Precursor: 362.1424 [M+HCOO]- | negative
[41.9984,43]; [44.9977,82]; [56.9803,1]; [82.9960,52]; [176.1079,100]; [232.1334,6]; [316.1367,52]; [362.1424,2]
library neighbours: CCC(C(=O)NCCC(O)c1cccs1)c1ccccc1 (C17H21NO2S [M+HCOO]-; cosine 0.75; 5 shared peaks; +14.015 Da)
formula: C18H23NO2S
groups: amide, alcohol, benzene ring, thiophene
smiles: CC(C)(C)c1ccc(C(=O)NCCC(O)c2cccs2)cc1
instrument: Orbitrap ID-X, MSn scans merged into one pseudo-MS2
collision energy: NCE 15/20/40/60 merged
